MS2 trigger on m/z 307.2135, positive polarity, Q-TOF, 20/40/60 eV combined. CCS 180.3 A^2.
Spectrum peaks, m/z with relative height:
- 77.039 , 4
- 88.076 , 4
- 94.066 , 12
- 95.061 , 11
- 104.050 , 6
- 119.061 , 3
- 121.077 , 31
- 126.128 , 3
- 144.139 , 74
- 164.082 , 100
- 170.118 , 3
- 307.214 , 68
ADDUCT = [M+H]+
FORMULA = C16H26N4O2
SMILES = CC(C)C1CN(C(=O)NC2CCc3[nH]cnc3C2)CCCO1
